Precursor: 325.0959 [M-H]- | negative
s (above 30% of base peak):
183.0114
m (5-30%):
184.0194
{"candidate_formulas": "C15H19ClN2O4 (-0.5 ppm), C13H23FO4S2 (+3.1 ppm), C16H14F4N2O (-3.2 ppm); 30 CHNOPSFCl formulas within 5 ppm", "formula": "C15H19ClN2O4", "instrument": "Orbitrap ID-X", "collision_energy": "60% (normalized)"}
